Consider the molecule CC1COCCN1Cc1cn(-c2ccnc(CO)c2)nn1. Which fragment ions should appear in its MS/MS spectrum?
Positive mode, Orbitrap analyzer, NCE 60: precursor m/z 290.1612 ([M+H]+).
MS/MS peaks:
44.0494,5; 53.0384,11; 56.0493,51; 58.0650,7; 70.0649,4; 78.0336,11; 80.0492,32; 89.0383,40; 95.0489,4; 96.0442,10; 104.0492,11; 114.0911,100; 116.0493,45; 131.0602,48; 132.0680,7; 133.0758,4; 134.0599,6; 142.0524,4; 143.0602,5; 161.0708,6
